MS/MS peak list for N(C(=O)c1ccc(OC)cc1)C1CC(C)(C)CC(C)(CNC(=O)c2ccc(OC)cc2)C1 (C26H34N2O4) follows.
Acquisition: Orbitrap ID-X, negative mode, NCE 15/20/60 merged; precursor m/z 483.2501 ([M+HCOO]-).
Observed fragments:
strong (>30%): 44.998 437.242
medium (5-30%): 41.998 150.055
